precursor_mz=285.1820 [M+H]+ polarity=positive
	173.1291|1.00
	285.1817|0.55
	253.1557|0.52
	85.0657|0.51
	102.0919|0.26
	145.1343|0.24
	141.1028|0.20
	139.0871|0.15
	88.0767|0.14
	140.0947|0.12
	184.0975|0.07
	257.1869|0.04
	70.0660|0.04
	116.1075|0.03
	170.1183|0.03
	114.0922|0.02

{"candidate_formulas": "C11H25FN2O5 (-0.1 ppm), C17H23F3 (-1.6 ppm), C14H24N2O4 (+3.9 ppm), C12H26F2N2OS (+4.7 ppm), C9H22F2N6O2 (-8.8 ppm); 12 CHNOPSFCl formulas within 10 ppm", "formula": "C14H24N2O4", "fragments": "253.1557 C13H21N2O3+; 173.1291 C8H17N2O2+; 145.1343 C7H17N2O+; 141.1028 C7H13N2O+; 139.0871 C7H11N2O+; 102.0919 C5H12NO+; 88.0767 C4H10NO+; 85.0657 C5H9O+", "smiles": "COCCN1CCCN(C(=O)C2OCCC2C)CC1=O", "instrument": "Bruker timsTOF Pro 2", "collision_energy": "stepped 20/40/60 eV"}
